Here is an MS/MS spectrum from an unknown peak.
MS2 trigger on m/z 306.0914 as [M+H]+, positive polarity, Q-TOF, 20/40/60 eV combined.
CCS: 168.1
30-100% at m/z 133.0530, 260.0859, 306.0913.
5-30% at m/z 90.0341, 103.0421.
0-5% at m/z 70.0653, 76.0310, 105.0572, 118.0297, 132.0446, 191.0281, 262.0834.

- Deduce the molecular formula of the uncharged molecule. C14H15N3O3S
- What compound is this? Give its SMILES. COc1ccc(-c2nnc(N3CCCC3C(=O)O)s2)cc1
- Identity: 1-[5-(4-methoxyphenyl)-1,3,4-thiadiazol-2-yl]pyrrolidine-2-carboxylic acid
